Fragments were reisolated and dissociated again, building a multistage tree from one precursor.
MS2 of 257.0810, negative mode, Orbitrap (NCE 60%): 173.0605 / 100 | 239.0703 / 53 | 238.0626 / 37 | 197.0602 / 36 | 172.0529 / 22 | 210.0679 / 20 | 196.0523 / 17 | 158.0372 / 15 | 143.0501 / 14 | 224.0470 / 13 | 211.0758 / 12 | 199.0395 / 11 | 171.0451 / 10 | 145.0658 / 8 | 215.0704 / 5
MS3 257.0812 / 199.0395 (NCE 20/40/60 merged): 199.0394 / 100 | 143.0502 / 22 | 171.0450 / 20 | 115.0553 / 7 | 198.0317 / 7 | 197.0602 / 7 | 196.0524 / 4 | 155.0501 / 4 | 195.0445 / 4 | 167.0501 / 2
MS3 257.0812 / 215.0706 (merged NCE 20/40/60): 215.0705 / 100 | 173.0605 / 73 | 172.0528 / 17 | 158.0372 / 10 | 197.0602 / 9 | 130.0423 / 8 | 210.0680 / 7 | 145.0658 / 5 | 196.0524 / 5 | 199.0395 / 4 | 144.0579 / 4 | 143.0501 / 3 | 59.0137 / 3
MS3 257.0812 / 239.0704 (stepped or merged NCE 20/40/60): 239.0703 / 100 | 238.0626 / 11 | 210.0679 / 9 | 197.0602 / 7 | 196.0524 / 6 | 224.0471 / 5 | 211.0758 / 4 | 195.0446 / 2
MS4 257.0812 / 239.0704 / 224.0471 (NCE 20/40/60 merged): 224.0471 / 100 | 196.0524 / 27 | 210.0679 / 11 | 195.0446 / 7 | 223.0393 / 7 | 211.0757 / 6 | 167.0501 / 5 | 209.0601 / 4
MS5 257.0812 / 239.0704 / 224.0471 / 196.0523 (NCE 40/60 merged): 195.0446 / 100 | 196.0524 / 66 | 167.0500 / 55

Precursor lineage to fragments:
C15H13O4-, minus C3H6O gives C12H7O3-
C15H13O4-, minus C2H2O gives C13H11O3-
C15H13O4-, minus H2O gives C15H11O3-, minus CH3 gives C14H8O3-, minus CO gives C13H8O2-
The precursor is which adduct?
[M-H]-
Molecular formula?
C15H14O4
Into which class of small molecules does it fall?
Benzenoids > Naphthalenes > Naphthols and derivatives
Identified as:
Beijinchrome D
Translate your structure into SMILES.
CC(=O)c1c(O)cc2cccc3c2c1CC(C)(O)O3
